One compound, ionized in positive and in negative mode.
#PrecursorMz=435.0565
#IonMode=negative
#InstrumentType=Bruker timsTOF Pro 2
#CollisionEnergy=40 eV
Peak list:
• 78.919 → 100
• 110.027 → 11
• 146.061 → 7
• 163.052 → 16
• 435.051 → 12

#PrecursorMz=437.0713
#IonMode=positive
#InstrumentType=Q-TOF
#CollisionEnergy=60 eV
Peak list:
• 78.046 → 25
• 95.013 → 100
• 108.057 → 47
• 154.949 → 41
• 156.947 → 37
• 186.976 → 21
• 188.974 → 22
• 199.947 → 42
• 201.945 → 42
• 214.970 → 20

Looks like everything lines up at 436.0638 from 435.0565 as [M-H]-; 436.0640 from 437.0713 as [M+H]+ neutral.
{"formula": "C19H21BrN2O5", "fragments": "from the [M-H]- precursor, 163.052 C8H7N2O2-, 146.061 C9H8NO-, 110.027 C5H4NO2-, 78.919 Br-", "smiles": "COc1cc(C(=O)NC2CCN(C(=O)c3ccoc3)CC2)cc(OC)c1Br"}
